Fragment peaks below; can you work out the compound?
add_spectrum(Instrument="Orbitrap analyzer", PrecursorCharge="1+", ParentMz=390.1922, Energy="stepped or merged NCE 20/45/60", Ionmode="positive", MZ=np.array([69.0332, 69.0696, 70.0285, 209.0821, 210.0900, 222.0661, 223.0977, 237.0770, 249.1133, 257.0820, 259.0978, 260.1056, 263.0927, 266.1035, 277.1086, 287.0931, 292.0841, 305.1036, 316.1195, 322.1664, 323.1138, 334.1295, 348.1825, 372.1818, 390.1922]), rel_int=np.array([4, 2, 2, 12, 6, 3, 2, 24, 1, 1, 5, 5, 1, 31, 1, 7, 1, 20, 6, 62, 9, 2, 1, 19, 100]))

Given [M+H]+, one obtains M = 390.1922 - 1.0073 = 389.1849 Da.
Candidate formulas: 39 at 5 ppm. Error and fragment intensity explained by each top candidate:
C18H28FNO7 -0.1 ppm, 95%
C22H23N5O2 -0.6 ppm, 96%
C15H28F4N3O2P -1.5 ppm, 92%
C11H28FN7O5S -1.9 ppm, 90%
C19H32FNO2S2 -2.4 ppm, 94%
m/z 222.0661 unexplained by C18H28FNO7; explained by C22H23N5O2 as C13H8N3O+.
Fragment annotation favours C22H23N5O2, with a -0.6 ppm error and RDBE of 14.
Observed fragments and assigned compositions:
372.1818 C22H22N5O+, loss of water (H2O)
322.1664 C18H20N5O+, loss of C4H4O
305.1036 C17H13N4O2+, loss of C5H11N
287.0931 C17H11N4O+, loss of C5H13NO
266.1035 C14H12N5O+, loss of C8H12O
237.0770 C13H9N4O+, loss of C9H15NO
209.0821 C12H9N4+, loss of C10H15NO2
Explained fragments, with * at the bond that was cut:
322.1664 *Nc1nc2cccc(-c3ccc(C(=O)N4CC(C)(C)C4)cc3)n2n1
305.1036 *C(=O)c1ccc(-c2cccc3nc(NC(=O)C4CC4)nn23)cc1
209.0821 *Nc1nc2cccc(-c3ccc(*)cc3)n2n1
Identification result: Solcitinib (C22H23N5O2) with SMILES CC1(C)CN(C(=O)c2ccc(-c3cccc4nc(NC(=O)C5CC5)nn34)cc2)C1.
What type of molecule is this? Organoheterocyclic compounds > Pyridines and derivatives > Phenylpyridines
